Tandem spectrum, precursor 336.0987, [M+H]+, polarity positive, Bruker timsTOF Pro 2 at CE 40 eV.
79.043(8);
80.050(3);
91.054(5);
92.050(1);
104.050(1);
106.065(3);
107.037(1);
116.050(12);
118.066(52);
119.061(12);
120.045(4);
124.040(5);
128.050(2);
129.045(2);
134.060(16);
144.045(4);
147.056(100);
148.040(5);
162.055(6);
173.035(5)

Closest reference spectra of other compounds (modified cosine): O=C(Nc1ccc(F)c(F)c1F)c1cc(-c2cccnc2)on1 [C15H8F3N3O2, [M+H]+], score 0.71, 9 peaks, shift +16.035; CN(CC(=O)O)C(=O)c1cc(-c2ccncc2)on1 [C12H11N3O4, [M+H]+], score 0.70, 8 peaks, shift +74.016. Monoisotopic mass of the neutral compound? 335.0906. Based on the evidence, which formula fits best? C18H13N3O4. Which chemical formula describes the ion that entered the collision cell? C18H14N3O4+. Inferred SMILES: O=C(O)C1CN(C(=O)c2cc(-c3ccncc3)on2)c2ccccc21.
